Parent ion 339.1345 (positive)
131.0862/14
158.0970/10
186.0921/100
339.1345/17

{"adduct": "[M+H]+", "formula": "C19H18N2O4", "smiles": "COC(=O)c1ccc(=O)n(Cc2coc(-c3ccc(C)cc3C)n2)c1", "name": "methyl 1-{[2-(2,4-dimethylphenyl)-1,3-oxazol-4-yl]methyl}-6-oxo-1,6-dihydropyridine-3-carboxylate", "instrument": "Bruker timsTOF Pro 2", "collision_energy": "20 eV", "ccs": "182.8"}
